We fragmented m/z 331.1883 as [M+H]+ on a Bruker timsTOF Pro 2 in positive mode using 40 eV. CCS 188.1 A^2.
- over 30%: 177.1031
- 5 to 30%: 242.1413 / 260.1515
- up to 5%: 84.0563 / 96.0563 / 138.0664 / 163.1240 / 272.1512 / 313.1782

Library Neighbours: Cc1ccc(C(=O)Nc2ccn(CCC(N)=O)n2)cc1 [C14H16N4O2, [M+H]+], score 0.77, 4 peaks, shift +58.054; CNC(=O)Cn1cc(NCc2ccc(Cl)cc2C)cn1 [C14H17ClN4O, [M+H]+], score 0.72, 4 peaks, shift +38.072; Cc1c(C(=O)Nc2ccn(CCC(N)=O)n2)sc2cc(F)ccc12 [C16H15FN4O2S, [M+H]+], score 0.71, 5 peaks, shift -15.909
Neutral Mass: 330.1804
Candidate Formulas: C8H24ClFN10O (+0.9 ppm), C16H22N6O2 (+1.8 ppm), C16H30N2OS2 (+3.2 ppm), C10H27ClN6O4 (+8.5 ppm), C11H20F2N10 (-9.2 ppm); 38 CHNOPSFCl formulas within 10 ppm
Formula: C16H22N6O2
Fragments: 272.1512 C14H18N5O+, 260.1515 C13H18N5O+, 242.1413 C13H16N5+, 177.1031 C10H13N2O+, 138.0664 C6H8N3O+
Smiles: NC(=O)CCn1ccc(NC(=O)c2cc(C3CCCCC3)n[nH]2)n1
